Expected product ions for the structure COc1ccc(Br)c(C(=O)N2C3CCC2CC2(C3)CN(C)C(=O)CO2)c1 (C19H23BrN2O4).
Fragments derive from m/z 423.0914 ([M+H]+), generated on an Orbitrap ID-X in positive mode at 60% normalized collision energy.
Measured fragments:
# m/z	relative abundance
44.0492	3
78.0459	3
79.0537	3
105.0693	19
124.0513	10
126.0545	5
136.1116	8
212.9542	100
